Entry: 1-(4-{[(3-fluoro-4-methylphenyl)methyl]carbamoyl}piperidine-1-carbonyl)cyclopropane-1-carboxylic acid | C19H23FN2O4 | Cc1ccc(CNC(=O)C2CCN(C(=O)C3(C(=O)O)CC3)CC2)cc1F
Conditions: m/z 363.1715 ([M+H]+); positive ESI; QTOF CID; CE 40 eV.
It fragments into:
| M/Z | rel_int |
| ----- | ----- |
| 84.081 | 10 |
| 97.029 | 15 |
| 110.061 | 11 |
| 112.076 | 35 |
| 113.024 | 17 |
| 123.061 | 100 |
| 178.087 | 15 |
| 232.113 | 10 |
